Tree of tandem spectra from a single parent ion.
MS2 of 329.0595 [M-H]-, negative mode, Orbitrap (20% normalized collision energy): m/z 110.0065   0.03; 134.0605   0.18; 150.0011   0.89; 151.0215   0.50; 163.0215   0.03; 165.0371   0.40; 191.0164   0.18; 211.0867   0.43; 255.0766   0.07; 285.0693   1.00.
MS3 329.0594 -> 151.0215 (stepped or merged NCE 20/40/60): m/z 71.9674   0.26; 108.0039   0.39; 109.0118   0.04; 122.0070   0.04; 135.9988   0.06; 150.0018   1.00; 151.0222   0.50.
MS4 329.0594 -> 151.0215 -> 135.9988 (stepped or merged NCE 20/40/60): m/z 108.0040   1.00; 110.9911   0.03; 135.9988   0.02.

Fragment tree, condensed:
C16H13N2O4S- -(C8H6N2O3)-> C8H7OS- -(CH3)-> C7H4OS-
Q: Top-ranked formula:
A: C16H14N2O4S
Q: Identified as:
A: 2-{[2-(4-acetylanilino)-2-oxoethyl]sulfanyl}nicotinic acid
Q: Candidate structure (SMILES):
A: CC(=O)c1ccc(NC(=O)CSc2ncccc2C(=O)O)cc1
